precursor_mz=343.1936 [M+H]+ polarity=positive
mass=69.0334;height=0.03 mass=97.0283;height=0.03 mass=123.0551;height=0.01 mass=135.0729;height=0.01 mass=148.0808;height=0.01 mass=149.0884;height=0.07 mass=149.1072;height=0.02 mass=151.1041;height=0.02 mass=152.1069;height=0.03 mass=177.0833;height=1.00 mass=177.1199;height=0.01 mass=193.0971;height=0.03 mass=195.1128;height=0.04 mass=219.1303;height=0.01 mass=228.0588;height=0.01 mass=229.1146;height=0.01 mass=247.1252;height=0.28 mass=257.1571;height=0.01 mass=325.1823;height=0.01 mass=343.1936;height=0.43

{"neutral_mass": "342.1867", "formula": "C16H24F2N4O2", "rdbe": "6", "groups": "amide; tertiary amine; piperazine; pyrazole", "smiles": "CCn1nccc1C1OCCC1C(=O)N1CCN(CC(F)F)CC1", "instrument": "Orbitrap ID-X", "collision_energy": "NCE 20%"}
